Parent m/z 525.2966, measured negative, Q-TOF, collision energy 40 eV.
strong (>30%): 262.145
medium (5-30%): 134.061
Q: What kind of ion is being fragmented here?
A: [2M-H]-
Q: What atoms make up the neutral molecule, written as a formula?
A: C15H21NO3
Q: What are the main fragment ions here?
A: 262.145 C15H20NO3-, 134.061 C8H8NO-
Q: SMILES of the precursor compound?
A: Cc1cccc(C(=O)NC(C)(C)C(C)(C)C(=O)O)c1
Q: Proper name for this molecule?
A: 2,2,3-trimethyl-3-[(3-methylphenyl)formamido]butanoic acid
